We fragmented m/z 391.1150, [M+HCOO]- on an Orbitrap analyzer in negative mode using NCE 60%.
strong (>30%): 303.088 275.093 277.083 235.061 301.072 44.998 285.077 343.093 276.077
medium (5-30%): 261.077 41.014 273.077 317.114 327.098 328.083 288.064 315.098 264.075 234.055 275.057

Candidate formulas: C16H24FO3PS (0.0 ppm), C12H21F3N2O4S (-1.8 ppm), C14H22ClF3O4 (+2.7 ppm), C18H14N6O2 (-3.0 ppm); 45 CHNOPSFCl formulas within 5 ppm. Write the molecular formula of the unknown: C18H14N6O2. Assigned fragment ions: 328.083 C18H10N5O2-; 327.098 C18H11N6O-; 317.114 C17H13N6O-; 285.077 C17H9N4O-. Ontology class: Organoheterocyclic compounds / Pteridines and derivatives. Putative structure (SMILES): Nc1nc(N)c2nc(-c3cccc(O)c3)c(-c3cccc(O)c3)nc2n1.
